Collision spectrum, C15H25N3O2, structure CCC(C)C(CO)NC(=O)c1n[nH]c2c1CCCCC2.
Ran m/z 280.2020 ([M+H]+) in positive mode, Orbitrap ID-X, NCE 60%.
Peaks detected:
s [>30%] at m/z 135.0916 [C8H11N2+]	163.0866 [C9H11N2O+]	181.0972.
m [5-30%] at m/z 55.0542 [C4H7+]	81.0446 [C4H5N2+]	108.0807 [C7H10N+]	118.0650 [C8H8N+]	162.1026 [C9H12N3+].
